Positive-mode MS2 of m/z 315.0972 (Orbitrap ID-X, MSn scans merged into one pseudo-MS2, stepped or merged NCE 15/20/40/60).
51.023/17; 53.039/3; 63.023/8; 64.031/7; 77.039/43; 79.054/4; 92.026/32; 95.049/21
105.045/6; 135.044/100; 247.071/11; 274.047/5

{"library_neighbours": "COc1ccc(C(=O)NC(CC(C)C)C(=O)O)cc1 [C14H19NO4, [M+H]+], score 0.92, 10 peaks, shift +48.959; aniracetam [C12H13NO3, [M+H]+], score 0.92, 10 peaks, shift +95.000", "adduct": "[M+H]+", "formula": "C16H14N2O5", "fragments": "247.071 C12H11N2O4+, 135.044 C8H7O2+, 95.049 C6H7O+, 92.026 C6H4O+, 77.039 C6H5+, 64.031 C5H4+, 63.023 C5H3+, 51.023 C4H3+", "rdbe": "11", "smiles": "COc1ccccc1C(=O)NN1C(=O)C2C3C=CC(O3)C2C1=O"}
